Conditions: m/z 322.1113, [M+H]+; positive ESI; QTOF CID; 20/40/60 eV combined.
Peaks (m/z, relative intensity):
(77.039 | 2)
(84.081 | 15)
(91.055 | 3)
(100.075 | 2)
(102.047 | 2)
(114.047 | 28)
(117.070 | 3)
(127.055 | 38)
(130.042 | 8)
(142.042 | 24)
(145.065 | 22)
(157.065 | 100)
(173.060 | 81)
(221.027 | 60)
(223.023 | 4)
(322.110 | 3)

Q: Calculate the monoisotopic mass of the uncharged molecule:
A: 321.1035
Q: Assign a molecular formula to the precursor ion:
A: C16H20NO4S+
Q: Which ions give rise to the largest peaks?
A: 221.027 C11H9O3S+; 157.065 C11H9O+; 127.055 C10H7+
Q: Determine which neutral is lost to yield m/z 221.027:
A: C5H11NO
Q: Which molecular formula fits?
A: C16H19NO4S
Q: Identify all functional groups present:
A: methoxy; sulfonamide; benzene ring
Q: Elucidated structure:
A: COc1ccc(S(=O)(=O)NCC2CCCO2)c2ccccc12
